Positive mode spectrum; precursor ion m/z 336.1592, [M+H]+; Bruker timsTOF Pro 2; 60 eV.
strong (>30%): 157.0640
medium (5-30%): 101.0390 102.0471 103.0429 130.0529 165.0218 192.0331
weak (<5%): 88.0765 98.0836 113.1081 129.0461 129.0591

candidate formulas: C16H22ClN5O (+1.9 ppm), C10H23F2N3O7 (+4.5 ppm), C13H26ClN5OS (-8.2 ppm); 42 CHNOPSFCl formulas within 10 ppm
formula: C16H22ClN5O
smiles: CC1CN(CCO)CCN1Cc1ccc(Cl)cc1-n1cncn1
